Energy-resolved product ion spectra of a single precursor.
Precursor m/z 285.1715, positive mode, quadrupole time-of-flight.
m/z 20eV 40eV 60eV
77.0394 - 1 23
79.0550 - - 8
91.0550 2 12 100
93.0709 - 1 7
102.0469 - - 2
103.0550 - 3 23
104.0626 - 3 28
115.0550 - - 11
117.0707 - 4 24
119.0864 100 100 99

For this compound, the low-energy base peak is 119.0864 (C9H11+) and the high-energy base peak is 91.0550 (C7H7+).
Question: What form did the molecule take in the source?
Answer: [M+H]+
Question: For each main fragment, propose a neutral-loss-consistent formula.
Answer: 119.0864 C9H11+; 117.0707 C9H9+; 115.0550 C9H7+; 104.0626 C8H8+; 103.0550 C8H7+; 91.0550 C7H7+; 77.0394 C6H5+
Question: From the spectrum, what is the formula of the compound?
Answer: C16H20N4O
Question: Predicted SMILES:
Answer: Cc1ccc(CN(C(=O)c2n[nH]nc2C)C2CC2)cc1C
